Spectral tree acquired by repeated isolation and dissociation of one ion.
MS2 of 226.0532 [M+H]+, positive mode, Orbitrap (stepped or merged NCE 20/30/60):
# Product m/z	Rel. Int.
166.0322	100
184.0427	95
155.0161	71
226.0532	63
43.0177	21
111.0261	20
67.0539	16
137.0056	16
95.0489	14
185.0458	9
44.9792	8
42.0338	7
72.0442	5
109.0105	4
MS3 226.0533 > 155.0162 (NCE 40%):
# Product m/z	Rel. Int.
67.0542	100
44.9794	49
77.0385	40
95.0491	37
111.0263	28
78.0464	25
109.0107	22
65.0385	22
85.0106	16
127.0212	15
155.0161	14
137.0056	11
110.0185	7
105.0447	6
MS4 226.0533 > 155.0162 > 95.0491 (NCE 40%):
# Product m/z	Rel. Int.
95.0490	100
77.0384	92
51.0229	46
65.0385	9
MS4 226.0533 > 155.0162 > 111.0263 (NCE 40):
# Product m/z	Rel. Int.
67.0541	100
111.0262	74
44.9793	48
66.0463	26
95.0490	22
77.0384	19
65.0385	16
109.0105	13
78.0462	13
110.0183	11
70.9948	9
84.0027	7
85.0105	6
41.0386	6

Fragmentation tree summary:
C10H12NO3S+ -(C3H5NO)-> C7H7O2S+ -(COS)-> C6H7O+
C10H12NO3S+ -(C3H5NO)-> C7H7O2S+ -(CO2)-> C6H7S+
Q: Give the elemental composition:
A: C10H11NO3S
Q: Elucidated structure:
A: CC(=O)N1CCc2sc(C(=O)O)cc2C1
